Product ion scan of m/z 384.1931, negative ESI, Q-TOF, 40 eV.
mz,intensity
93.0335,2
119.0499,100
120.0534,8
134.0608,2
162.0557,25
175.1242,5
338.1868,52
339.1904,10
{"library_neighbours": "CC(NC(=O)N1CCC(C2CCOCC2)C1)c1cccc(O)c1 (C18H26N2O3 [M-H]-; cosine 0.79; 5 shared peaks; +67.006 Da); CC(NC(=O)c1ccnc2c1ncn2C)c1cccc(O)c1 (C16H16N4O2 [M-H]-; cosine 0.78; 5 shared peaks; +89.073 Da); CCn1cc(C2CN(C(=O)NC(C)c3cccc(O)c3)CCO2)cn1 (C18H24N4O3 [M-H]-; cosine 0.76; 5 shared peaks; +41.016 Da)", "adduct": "[M+HCOO]-", "candidate_formulas": "C11H27FN7O2P (+0.3 ppm), C20H25N3O2 (+0.6 ppm), C15H26ClN7 (+3.2 ppm), C17H29N3O2S (-9.3 ppm); 28 CHNOPSFCl formulas within 10 ppm", "formula": "C20H25N3O2", "fragments": "338.1868 C20H24N3O2-, 175.1242 C11H15N2-, 162.0557 C9H8NO2-, 119.0499 C8H7O-", "rdbe": "10", "smiles": "N(C(=O)N1CCN(c2cccc(C)c2)CC1)C(C)c1cccc(O)c1"}
